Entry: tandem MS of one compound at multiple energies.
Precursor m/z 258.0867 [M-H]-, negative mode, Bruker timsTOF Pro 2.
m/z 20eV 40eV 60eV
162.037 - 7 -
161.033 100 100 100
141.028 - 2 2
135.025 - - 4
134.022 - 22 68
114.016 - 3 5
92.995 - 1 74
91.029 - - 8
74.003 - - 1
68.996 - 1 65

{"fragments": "161.033 C6H4F3N2-; 68.996 CF3-", "formula": "C11H12F3N3O", "smiles": "C1CC1CNC(=O)Nc1cc(C(F)(F)F)ccn1"}
